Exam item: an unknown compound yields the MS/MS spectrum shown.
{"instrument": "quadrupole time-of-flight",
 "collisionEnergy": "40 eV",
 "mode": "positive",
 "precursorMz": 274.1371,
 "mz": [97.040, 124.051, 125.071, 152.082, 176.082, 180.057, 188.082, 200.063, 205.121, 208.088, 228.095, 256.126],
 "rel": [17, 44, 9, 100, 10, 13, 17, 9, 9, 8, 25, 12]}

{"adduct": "[M+H]+", "neutral_losses": "H2O (water) to 256.126", "formula": "C12H17F2N3O2", "smiles": "CCn1ccnc(N2CCC(O)(C(F)F)CC2)c1=O", "name": "3-[4-(difluoromethyl)-4-hydroxypiperidin-1-yl]-1-ethyl-1,2-dihydropyrazin-2-one"}
